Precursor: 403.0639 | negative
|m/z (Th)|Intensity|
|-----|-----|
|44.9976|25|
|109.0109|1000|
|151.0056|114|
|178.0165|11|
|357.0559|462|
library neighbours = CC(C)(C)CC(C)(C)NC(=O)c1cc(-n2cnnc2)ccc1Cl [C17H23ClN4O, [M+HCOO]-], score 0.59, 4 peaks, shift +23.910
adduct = [M+HCOO]-
neutral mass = 358.0655
candidate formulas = C14H18N2O5S2 (0.0 ppm), C17H15ClN4OS (+0.5 ppm), C7H19Cl2F2N6O2P (+1.3 ppm), C9H10F4N6O5 (+2.3 ppm), C11H16F2N2O7S (+3.0 ppm); 73 CHNOPSFCl formulas within 5 ppm
formula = C17H15ClN4OS
precursor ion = C18H16ClN4O3S-
smiles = c1ccc(SCCNC(=O)c2cc(-n3cnnc3)ccc2Cl)cc1
instrument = Orbitrap ID-X
collision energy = 15% (normalized)
